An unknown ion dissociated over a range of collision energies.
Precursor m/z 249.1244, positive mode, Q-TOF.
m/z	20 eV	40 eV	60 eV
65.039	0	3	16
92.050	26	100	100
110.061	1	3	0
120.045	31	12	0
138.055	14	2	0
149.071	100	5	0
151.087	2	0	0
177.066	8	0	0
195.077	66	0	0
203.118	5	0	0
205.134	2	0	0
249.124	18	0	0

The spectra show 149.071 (C8H9N2O+) as the strongest signal at low energy, with 92.050 (C6H6N+) taking its place at high energy.
Q: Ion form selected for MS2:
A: [M+H]+
Q: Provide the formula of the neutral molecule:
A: C13H16N2O3
Q: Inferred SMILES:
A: Cc1cccc(C(=O)N(CC(=O)O)CC2CC2)n1
Q: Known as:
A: 2-[N-(cyclopropylmethyl)-1-(6-methylpyridin-2-yl)formamido]acetic acid
